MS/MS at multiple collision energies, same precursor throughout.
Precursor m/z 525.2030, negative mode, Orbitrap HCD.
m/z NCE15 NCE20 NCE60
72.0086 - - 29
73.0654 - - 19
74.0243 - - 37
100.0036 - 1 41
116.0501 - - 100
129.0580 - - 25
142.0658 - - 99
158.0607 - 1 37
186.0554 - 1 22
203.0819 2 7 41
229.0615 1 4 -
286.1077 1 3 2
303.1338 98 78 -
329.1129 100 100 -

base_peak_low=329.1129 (C17H17N2O5-); base_peak_high=116.0501 (C8H6N-)
Ionization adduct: [M-H]-. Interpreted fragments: 329.1129 C17H17N2O5-; 303.1338 C16H19N2O4-; 203.0819 C11H11N2O2-; 186.0554 C11H8NO2-; 158.0607 C10H8NO-; 142.0658 C10H8N-; 129.0580 C9H7N-; 116.0501 C8H6N-. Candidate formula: C31H30N2O6. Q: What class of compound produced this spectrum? Fluorenes. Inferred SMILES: CC(C)(C)OC(=O)n1cc(CC(NC(=O)OCC2c3ccccc3-c3ccccc32)C(=O)O)c2ccccc21. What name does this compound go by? Fmoc-D-Trp(Boc)-OH.
